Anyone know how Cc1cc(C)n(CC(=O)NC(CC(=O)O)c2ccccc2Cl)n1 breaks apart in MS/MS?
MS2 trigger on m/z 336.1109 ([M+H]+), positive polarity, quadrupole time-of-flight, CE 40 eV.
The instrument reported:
above 30% of base peak at m/z 141.011, 109.077 [C6H9N2+].
5-30% at m/z 165.011 [C9H6ClO+], 154.098 [C7H12N3O+], 137.016 [C8H6Cl+], 113.016 [C6H6Cl+], 77.040 [C6H5+].
below 5% at m/z 152.027 [C8H7ClN+], 136.087 [C7H10N3+], 97.077 [C5H9N2+].
